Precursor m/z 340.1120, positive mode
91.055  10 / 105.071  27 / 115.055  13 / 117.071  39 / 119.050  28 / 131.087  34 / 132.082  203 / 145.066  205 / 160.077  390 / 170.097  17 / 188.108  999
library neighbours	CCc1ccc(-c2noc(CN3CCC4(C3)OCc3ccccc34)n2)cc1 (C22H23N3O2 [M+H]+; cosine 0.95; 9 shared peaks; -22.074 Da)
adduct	[M+H]+
candidate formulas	C18H17N3O2S (+1.7 ppm), C17H19ClFNO3 (+2.9 ppm), C10H16ClF2N7O2 (+7.4 ppm), C10H15F6N3O3 (+8.7 ppm), C11H18FN3O8 (-9.1 ppm); 72 CHNOPSFCl formulas within 10 ppm
formula	C18H17N3O2S
fragments	188.108 C12H14NO+; 160.077 C10H10NO+; 145.066 C10H9O+; 132.082 C9H10N+; 117.071 C9H9+
rdbe	12
smiles	c1ccc2c(c1)COC21CCN(Cc2nc(-c3ccsc3)no2)C1
instrument	Bruker timsTOF Pro 2
collision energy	40 eV
ccs	184.8
